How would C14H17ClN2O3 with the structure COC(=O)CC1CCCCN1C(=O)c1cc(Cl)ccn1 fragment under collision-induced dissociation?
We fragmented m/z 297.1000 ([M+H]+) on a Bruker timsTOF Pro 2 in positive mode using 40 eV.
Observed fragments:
strong (> 30 %): 111.995 [C5H3ClN+] 223.064 [C11H12ClN2O+] 139.990 [C6H3ClNO+]. medium (5–30 %): 81.070 [C6H9+] 169.017 [C7H6ClN2O+] 110.061 [C6H8NO+]. weak (≤ 5 %): 114.011 [C5H5ClN+] 79.055 [C6H7+] 130.006 109.065 [C7H9O+] 139.006 [C6H4ClN2+].
